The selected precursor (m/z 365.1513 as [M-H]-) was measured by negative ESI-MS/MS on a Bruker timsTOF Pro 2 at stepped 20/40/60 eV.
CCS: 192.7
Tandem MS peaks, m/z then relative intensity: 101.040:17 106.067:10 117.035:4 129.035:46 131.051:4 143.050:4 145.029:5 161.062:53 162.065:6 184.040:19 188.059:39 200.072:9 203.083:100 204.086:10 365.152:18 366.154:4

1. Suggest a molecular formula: C21H22N2O4
2. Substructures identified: amide, methoxy, benzene ring, furan
3. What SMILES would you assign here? COCc1c(C(=O)N(C)CC(=O)Nc2ccc(C)cc2)oc2ccccc12
4. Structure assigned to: 2-{1-[3-(methoxymethyl)-1-benzofuran-2-yl]-N-methylformamido}-N-(4-methylphenyl)acetamide
